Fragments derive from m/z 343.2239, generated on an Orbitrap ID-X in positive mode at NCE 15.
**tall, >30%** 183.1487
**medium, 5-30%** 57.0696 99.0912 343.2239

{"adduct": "[M+H]+", "formula": "C18H26N6O", "diagnostic_ions": "57.0696 = butyl cation", "smiles": "Cc1ccc(-n2nnnc2CN2CCN(C(=O)C(C)(C)C)CC2)cc1"}
